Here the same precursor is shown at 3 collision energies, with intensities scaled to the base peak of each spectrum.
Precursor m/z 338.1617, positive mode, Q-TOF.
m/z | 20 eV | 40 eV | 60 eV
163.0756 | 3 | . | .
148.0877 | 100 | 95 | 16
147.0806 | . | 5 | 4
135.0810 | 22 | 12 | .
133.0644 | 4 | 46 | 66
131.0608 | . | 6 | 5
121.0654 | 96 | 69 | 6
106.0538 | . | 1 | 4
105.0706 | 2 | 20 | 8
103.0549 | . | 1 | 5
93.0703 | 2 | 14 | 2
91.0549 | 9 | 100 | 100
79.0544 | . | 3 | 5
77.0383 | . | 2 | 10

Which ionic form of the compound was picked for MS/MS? [M+H]+. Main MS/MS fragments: 135.0810 C9H11O+, 133.0644 C9H9O+, 121.0654 C8H9O+, 105.0706 C8H9+, 93.0703 C7H9+, 91.0549 C7H7+, 77.0383 C6H5+. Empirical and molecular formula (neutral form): C18H19N5O2. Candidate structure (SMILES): c1(CCC(=O)Nc2ccc(C)c(-n3cnnn3)c2)ccccc1OC.
